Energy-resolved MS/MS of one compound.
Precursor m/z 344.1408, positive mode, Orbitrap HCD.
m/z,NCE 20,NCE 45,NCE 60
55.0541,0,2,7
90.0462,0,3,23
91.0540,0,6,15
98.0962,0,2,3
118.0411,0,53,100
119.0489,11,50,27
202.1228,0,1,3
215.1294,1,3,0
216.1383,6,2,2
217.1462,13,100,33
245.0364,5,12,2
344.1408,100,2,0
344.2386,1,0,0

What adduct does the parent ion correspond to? [M+H]+. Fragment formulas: 245.0364 C14H10ClO2+; 217.1462 C14H19NO+; 119.0489 C8H7O+; 91.0540 C7H7+; 90.0462 C7H6+. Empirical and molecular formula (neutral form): C20H22ClNO2. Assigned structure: CC1CCCCN1C(=O)c1cccc(COc2ccccc2Cl)c1.
